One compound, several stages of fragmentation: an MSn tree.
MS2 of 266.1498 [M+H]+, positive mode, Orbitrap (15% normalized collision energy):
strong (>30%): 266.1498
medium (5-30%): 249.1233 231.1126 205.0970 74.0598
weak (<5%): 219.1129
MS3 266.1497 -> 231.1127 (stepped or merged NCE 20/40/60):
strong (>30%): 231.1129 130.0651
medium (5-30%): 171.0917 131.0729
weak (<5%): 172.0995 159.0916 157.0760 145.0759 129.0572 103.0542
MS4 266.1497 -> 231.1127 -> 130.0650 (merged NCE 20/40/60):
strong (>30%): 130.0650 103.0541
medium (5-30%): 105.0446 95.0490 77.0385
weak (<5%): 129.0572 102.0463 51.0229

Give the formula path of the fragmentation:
C13H20N3O3+ -(H5NO)-> C13H15N2O2+ -(C4H7NO2)-> C9H8N+
formula	C13H19N3O3
smiles	c1(N2CCOCC2=O)ccc(NCC(O)CN)cc1
